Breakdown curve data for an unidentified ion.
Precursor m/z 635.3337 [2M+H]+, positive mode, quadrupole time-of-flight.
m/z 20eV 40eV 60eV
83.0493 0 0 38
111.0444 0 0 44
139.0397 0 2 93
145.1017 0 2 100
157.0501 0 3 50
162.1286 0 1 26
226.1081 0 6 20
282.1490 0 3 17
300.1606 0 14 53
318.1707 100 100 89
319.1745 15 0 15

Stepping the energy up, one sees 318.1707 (C18H24NO4+) lose its lead to 145.1017 (C11H13+).
Question: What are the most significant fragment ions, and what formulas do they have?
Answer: 318.1707 C18H24NO4+, 300.1606 C18H22NO3+, 282.1490 C18H20NO2+, 226.1081 C11H16NO4+, 162.1286 C11H16N+, 157.0501 C7H9O4+, 145.1017 C11H13+, 139.0397 C7H7O3+
Question: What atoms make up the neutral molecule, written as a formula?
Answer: C18H23NO4
Question: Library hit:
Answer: (1R,2S,3R)-5-[2-(2-methylphenyl)pyrrolidine-1-carbonyl]cyclohex-4-ene-1,2,3-triol
Question: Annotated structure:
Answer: Cc1ccccc1C1CCCN1C(=O)C1=CC(O)C(O)C(O)C1
